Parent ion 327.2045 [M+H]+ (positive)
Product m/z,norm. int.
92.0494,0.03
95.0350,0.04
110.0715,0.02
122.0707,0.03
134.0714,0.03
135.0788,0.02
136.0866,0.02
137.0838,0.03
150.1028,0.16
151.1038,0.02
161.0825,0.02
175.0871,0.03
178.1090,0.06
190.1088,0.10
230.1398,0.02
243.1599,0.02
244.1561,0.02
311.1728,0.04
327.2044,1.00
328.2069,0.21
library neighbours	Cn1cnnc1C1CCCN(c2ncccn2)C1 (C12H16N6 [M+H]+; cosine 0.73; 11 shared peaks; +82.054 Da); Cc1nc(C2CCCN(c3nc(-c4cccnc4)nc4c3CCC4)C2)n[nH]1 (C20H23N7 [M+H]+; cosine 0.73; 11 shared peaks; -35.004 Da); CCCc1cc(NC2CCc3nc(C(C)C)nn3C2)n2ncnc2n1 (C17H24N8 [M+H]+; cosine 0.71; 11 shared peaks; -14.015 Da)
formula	C16H22N8
groups	piperidine, pyrimidine
smiles	C1CCC(c2n[nH]c(C)n2)CN1c1cc(C(C)C)nc2ncnn12
instrument	Bruker timsTOF Pro 2
collision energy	stepped 20/40/60 eV
ccs	176.8
